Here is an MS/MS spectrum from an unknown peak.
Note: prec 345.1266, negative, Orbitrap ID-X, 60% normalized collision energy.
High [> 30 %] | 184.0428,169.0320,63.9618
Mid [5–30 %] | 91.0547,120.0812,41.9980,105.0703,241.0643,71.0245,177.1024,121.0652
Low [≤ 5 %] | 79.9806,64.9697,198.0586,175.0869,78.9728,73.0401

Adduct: [M-H]-
Formula: C18H22N2O3S
Smiles: Cc1ccc(C)c(S(=O)(=O)NCC(=O)NCCc2ccccc2)c1
